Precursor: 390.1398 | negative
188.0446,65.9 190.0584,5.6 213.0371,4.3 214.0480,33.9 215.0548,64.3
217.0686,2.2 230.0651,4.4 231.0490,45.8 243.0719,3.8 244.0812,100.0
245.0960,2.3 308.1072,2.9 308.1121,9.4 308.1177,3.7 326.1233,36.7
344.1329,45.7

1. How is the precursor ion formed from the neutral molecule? [M+HCOO]-
2. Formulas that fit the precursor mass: C15H22F2N3O2P (-0.5 ppm), C14H18F3N5O2 (+1.0 ppm), C12H29ClN3O2PS (+2.7 ppm), C12H24FNO9 (-5.5 ppm); 57 CHNOPSFCl formulas within 10 ppm
3. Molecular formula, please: C14H18F3N5O2
4. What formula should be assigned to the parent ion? C15H19F3N5O4-
5. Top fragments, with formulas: 344.1329 C14H17F3N5O2-; 244.0812 C9H9F3N5-; 215.0548 C8H6F3N4-
6. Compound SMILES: Cc1c(N2CCCC(O)(CO)C2)nn2c(C(F)(F)F)nnc2c1C
7. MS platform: Bruker timsTOF Pro 2
8. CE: 40 eV
9. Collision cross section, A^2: 183.3
